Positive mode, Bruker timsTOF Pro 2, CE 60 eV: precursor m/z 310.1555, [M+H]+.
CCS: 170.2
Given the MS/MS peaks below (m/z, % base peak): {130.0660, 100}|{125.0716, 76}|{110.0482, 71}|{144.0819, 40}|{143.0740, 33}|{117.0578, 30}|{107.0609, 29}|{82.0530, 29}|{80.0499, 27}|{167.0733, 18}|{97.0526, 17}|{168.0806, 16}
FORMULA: C18H19N3O2
SMILES: Cn1cc(NC(=O)CCCc2c[nH]c3ccccc23)ccc1=O
NAME: 4-(1H-indol-3-yl)-N-(1-methyl-6-oxo-1,6-dihydropyridin-3-yl)butanamide
